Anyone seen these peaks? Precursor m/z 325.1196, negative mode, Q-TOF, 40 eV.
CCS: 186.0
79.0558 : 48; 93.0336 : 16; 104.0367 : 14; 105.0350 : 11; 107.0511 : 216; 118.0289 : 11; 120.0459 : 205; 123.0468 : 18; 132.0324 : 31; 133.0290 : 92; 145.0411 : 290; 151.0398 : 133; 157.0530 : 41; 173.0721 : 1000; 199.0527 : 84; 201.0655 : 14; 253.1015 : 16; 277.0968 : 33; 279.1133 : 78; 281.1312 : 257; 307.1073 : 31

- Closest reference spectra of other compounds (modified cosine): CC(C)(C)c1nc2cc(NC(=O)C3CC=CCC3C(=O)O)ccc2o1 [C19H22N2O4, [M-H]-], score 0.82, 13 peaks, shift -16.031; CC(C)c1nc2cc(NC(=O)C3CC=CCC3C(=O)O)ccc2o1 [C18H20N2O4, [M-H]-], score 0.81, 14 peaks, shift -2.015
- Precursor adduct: [M-H]-
- Empirical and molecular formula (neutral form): C18H18N2O4
- For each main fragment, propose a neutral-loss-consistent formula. 281.1312 C17H17N2O2-, 173.0721 C10H9N2O-, 145.0411 C8H5N2O-
- Give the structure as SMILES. O=C(O)C1CC=CCC1C(=O)Nc1ccc2oc(C3CC3)nc2c1
- Identified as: 6-[(2-cyclopropyl-1,3-benzoxazol-5-yl)carbamoyl]cyclohex-3-ene-1-carboxylic acid
